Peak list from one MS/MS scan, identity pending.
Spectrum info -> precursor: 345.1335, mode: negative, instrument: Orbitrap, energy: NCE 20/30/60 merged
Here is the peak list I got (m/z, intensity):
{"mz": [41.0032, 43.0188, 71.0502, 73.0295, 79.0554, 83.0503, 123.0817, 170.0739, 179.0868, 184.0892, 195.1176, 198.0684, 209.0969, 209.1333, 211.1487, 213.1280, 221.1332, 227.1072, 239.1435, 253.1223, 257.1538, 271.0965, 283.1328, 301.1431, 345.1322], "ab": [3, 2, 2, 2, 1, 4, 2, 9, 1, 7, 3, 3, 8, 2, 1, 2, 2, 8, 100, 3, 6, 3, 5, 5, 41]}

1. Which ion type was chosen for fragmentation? [M-H]-
2. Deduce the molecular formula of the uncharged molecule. C19H22O6
3. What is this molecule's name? Gibberellin A30
4. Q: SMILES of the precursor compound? C12C(C(=O)O)C34CC(=C)C(C3)C(O)CC4C13C=CC(O)C2(C)C(=O)O3
5. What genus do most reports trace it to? Prunus
